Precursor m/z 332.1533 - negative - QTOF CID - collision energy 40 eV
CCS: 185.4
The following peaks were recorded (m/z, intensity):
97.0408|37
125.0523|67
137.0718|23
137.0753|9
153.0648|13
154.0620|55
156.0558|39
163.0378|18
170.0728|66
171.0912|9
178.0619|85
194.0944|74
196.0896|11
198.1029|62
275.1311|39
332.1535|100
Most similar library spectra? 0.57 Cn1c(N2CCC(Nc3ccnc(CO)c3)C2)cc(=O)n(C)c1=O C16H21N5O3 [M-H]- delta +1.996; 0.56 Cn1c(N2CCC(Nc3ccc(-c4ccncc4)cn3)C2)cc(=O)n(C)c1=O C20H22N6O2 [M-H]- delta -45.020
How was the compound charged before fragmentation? [M-H]-
Possible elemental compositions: C17H24N3O2P (-0.1 ppm), C15H27NO5S (-1.3 ppm), C16H20FN5O2 (+1.4 ppm), C19H19N5O (+4.9 ppm); 35 CHNOPSFCl formulas within 10 ppm
Predicted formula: C16H20FN5O2
Annotated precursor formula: C16H19FN5O2-
Neutral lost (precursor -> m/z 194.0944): C7H7FN2
2D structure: Cc1cnc(NC2CCN(c3cc(=O)n(C)c(=O)n3C)C2)c(F)c1
